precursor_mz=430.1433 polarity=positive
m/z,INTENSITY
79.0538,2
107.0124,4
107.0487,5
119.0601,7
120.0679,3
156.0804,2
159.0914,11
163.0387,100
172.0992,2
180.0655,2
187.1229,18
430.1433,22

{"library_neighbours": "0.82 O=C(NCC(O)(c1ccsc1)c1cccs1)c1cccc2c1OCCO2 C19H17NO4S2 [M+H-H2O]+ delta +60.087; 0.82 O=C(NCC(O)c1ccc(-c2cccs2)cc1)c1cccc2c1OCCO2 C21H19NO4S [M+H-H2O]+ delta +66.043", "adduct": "[M+H]+", "formula": "C21H23N3O5S", "precursor_ion": "C21H24N3O5S+", "fragments": "187.1229 C12H15N2+, 163.0387 C9H7O3+, 159.0914 C10H11N2+, 120.0679 C7H8N2+, 119.0601 C7H7N2+, 107.0487 C7H7O+, 107.0124 C6H3O2+", "rdbe": "12", "smiles": "CN1c2ccccc2N(C2CCN(C(=O)c3cccc4c3OCCO4)CC2)S1(=O)=O", "instrument": "Orbitrap ID-X", "collision_energy": "stepped or merged NCE 20/30/60"}
